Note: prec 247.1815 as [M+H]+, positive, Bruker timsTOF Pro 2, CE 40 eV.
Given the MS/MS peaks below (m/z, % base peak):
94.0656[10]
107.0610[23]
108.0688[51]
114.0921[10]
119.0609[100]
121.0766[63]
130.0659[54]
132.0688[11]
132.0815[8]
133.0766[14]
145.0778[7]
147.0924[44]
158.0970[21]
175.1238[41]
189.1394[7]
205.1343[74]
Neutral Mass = 246.1732
Formula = C15H22N2O
Groups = alcohol, aniline nitrogen, benzene ring, piperidine
Smiles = C=CCNc1ccccc1N1CCC(CO)CC1
